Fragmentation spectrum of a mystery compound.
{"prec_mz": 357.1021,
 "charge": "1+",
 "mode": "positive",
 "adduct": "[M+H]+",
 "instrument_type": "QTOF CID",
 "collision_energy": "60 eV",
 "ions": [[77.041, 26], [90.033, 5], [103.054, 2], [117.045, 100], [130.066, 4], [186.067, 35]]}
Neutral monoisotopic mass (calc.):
356.0943
Which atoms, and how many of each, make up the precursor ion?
C17H17N4O3S+
What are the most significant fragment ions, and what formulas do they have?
186.067 C10H8N3O+; 90.033 C6H4N+
Composition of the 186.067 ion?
C10H8N3O+
Mass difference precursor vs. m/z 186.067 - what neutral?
C7H9NO2S
Formula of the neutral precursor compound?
C17H16N4O3S
Index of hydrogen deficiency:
12
What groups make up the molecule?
amide, sulfone, benzene ring
Canonical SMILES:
Cc1nn(-c2ccccc2)nc1C(=O)Nc1cccc(S(C)(=O)=O)c1
